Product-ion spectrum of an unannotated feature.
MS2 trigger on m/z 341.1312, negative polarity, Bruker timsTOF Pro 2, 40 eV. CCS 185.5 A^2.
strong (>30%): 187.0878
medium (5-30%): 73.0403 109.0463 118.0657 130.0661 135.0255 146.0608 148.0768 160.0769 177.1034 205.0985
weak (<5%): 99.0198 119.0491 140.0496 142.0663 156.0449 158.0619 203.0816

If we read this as [M-H]-, the neutral should be 341.1312 + 1.0073 = 342.1385 Da.
Accurate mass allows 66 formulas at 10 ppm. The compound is C19H19FN2O3 (+1.5 ppm, 11 rings plus double bonds).
Product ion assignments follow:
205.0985 C11H13N2O2-, loss of C8H5FO
187.0878 C11H11N2O-, loss of C8H7FO2
177.1034 C10H13N2O-, loss of C9H5FO2
130.0661 C9H8N-, loss of C10H10FNO3
118.0657 C8H8N-, loss of C11H10FNO3
109.0463 C7H6F-, loss of C12H12N2O3
73.0403 C2H5N2O-, loss of C17H13FO2
Bond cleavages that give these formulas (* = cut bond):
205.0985 *NCC(=O)NC1c2ccccc2CC1O
187.0878 *NCC(=O)NC1c2ccccc2CC1*
130.0661 *NC1c2ccccc2CC1*
109.0463 *Cc1cccc(F)c1
Everything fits O=C(Cc1cccc(F)c1)NCC(=O)NC1c2ccccc2CC1O, a C19H19FN2O3 molecule.
